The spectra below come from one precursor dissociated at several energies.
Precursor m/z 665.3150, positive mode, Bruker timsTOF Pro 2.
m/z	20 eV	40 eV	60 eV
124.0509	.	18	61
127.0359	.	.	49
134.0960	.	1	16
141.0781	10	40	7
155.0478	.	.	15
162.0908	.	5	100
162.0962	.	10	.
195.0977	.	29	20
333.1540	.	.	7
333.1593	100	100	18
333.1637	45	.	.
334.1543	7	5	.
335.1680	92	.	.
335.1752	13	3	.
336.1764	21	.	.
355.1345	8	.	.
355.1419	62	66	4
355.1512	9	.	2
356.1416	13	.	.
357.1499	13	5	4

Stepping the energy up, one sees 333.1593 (C21H21N2O2+) lose its lead to 162.0908 (C10H12NO+).
{"adduct": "[2M+H]+", "fragments": "333.1593 C21H21N2O2+; 162.0908 C10H12NO+; 155.0478 C11H7O+; 134.0960 C9H12N+", "formula": "C21H20N2O2", "smiles": "CN(C)C(=O)c1ccc(CNC(=O)c2cccc3ccccc23)cc1"}
